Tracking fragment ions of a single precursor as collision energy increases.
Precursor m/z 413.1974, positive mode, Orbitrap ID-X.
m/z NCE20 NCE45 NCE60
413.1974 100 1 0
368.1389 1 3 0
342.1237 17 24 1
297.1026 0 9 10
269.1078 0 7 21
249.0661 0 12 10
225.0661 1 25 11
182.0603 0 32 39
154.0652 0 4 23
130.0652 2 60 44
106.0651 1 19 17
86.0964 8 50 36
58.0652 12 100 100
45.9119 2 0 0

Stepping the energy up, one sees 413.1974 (C25H25N4O2+) lose its lead to 58.0652 (C3H8N+).
What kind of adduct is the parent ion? [M+H]+. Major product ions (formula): 342.1237 C21H16N3O2+, 269.1078 C19H13N2+, 249.0661 C15H9N2O2+, 225.0661 C13H9N2O2+, 154.0652 C11H8N+, 130.0652 C9H8N+, 86.0964 C5H12N+, 58.0652 C3H8N+. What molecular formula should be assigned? C25H24N4O2. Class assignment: Organoheterocyclic compounds > Indoles and derivatives > N-alkylindoles. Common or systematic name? bisindolylmaleimide i. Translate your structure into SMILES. CN(C)CCCn1cc(C2=C(c3c[nH]c4ccccc34)C(=O)NC2=O)c2ccccc21.
